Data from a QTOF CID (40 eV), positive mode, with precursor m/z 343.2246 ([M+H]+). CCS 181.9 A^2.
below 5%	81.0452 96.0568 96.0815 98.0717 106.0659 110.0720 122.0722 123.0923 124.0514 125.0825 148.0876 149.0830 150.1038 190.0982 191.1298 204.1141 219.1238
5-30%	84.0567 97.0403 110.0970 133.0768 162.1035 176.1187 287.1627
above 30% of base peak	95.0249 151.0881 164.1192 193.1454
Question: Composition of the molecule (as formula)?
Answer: C18H26N6O
Question: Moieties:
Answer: amide; pyrrolidine; pyrazole
Question: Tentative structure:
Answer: Cc1n[nH]c(C2CN(C(=O)c3ccnn3CC(C)C)CC2C2CC2)n1
